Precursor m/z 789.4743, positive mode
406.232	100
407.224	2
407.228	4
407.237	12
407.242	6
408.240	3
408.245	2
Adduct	[2M+Na]+
Neutral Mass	383.2434
Formula	C20H29N7O
Fragments	406.232 C20H29N7NaO+
Instrument	Bruker timsTOF Pro 2
Collision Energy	20 eV
Ccs	275.2
